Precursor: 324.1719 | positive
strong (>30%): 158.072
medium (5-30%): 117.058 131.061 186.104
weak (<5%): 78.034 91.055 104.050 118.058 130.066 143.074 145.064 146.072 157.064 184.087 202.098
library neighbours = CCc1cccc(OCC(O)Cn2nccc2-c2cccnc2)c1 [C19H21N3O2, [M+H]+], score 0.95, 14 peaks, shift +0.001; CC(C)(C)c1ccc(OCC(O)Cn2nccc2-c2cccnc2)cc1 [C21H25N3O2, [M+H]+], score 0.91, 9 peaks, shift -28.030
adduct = [M+H]+
formula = C19H21N3O2
smiles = Cc1cc(C)cc(OCC(O)Cn2nccc2-c2cccnc2)c1
instrument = Bruker timsTOF Pro 2
collision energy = 60 eV
